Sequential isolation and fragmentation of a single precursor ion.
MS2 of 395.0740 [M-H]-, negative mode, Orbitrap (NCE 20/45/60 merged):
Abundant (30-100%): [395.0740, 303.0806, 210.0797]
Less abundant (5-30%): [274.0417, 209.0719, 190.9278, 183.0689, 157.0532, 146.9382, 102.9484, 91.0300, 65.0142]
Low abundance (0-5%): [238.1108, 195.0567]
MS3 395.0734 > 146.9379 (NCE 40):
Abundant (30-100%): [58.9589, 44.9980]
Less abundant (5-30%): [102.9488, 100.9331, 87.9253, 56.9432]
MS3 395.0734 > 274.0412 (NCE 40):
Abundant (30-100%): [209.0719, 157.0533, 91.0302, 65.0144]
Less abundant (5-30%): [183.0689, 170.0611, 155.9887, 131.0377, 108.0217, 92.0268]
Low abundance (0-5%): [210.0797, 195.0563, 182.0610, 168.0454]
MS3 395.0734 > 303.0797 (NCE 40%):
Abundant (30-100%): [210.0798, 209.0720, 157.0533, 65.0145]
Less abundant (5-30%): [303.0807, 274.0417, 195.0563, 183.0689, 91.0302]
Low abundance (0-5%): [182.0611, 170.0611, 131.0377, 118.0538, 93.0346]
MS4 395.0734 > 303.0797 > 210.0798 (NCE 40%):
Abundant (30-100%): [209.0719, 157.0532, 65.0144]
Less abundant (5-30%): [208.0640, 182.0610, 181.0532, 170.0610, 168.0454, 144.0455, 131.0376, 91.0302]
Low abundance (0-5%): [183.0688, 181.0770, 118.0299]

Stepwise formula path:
C17H19N2O5S2- -(C4H9O2S)-> C13H10N2O3S-
C17H19N2O5S2- -(C2H4O2S)-> C15H15N2O3S-
Molecular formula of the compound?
C17H20N2O5S2
What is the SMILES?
CCOc1ccc(S(=O)(=O)Nc2cccc(N3CCCS3(=O)=O)c2)cc1
